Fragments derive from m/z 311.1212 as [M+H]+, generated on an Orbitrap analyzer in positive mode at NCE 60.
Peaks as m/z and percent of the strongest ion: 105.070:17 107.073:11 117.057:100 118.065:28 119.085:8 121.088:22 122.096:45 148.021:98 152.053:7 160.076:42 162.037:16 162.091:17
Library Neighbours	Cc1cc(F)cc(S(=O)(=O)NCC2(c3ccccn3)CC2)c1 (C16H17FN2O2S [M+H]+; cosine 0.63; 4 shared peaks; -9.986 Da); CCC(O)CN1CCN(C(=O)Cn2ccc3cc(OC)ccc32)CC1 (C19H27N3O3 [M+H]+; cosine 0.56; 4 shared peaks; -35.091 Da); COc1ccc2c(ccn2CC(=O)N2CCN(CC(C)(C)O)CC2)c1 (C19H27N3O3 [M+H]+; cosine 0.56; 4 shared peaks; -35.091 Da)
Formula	C18H18N2OS
Smiles	Cc1cc(C)cc(NC(=O)CSc2c[nH]c3ccccc23)c1
Name	N-(3,5-dimethylphenyl)-2-(1H-indol-3-ylsulfanyl)acetamide
